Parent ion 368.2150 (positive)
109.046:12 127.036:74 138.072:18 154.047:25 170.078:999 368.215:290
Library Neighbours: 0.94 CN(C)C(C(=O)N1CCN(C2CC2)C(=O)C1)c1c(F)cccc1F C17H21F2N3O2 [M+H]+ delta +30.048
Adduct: [M+H]+
Candidate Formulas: C12H27F2N9S (-0.3 ppm), C19H27F2N3O2 (+1.6 ppm), C13H29N5O7 (+2.8 ppm), C17H32F2NO3P (-2.9 ppm), C22H26FN3O (+4.7 ppm); 37 CHNOPSFCl formulas within 10 ppm
Formula: C19H27F2N3O2
Groups: amide; tertiary amine; benzene ring; morpholine; pyrrolidine; aryl fluoride
Smiles: CC1CN(C(=O)C(c2c(F)cccc2F)N(C)C)CC1N1CCOCC1
Instrument: Bruker timsTOF Pro 2
Collision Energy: 20/40/60 eV combined
Ccs: 184.2
